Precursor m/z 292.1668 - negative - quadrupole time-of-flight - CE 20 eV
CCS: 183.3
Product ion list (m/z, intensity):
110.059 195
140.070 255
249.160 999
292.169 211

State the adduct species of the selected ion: [M-H]-. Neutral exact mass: 293.1739. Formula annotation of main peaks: 110.059 C6H8NO-. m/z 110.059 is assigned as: C6H8NO-. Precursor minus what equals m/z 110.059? C9H14N2O2. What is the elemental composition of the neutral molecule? C15H23N3O3. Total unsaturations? 6. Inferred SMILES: CC(C)n1cc(CNC(=O)CCCC2CC2)c(=O)[nH]c1=O.
